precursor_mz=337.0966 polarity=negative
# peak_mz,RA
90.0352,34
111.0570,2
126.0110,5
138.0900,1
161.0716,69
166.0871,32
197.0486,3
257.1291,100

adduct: [M-H]-
formula: C16H19ClN2O4
precursor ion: C16H18ClN2O4-
smiles: CC(NC(=O)C1CCCC1)C(=O)Nc1ccc(Cl)c(C(=O)O)c1
instrument: Bruker timsTOF Pro 2
collision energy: 40 eV
ccs: 186.2
